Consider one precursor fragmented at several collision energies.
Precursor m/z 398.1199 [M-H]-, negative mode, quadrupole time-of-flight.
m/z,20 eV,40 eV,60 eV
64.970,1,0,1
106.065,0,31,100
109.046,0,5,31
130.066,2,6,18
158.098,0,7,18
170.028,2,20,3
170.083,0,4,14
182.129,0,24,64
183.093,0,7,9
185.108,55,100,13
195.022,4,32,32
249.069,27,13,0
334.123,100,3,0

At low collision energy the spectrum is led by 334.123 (C16H20N3O3S-); at high energy, 106.065 (C7H8N-) takes over.
Q: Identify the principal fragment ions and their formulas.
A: 334.123 C16H20N3O3S-; 249.069 C12H13N2O2S-; 182.129 C9H16N3O-; 170.028 C7H8NO2S-; 109.046 C7H6F-; 106.065 C7H8N-
Q: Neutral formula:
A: C17H22FN3O5S
Q: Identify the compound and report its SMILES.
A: Cc1cc(C(=O)O)c(F)c(S(=O)(=O)N2CCC3C(C2)NC(=O)N3C(C)C)c1
